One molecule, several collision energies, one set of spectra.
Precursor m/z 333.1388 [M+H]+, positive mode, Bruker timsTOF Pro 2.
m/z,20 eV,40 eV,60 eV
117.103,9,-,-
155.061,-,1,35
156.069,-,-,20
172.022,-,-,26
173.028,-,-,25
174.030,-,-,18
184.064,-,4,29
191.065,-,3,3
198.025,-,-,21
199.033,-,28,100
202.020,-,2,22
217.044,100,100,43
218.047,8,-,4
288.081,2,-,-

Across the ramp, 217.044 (C11H9N2OS+) is the base peak at the low end and 199.033 (C11H7N2S+) at the high end.
fragments	217.044 C11H9N2OS+; 202.020 C10H6N2OS+; 199.033 C11H7N2S+; 198.025 C11H6N2S+; 173.028 C10H7NS+; 172.022 C10H6NS+
formula	C16H20N4O2S
smiles	Cc1cc(-c2ncccc2NC(=O)NC(C)C(=O)N(C)C)cs1
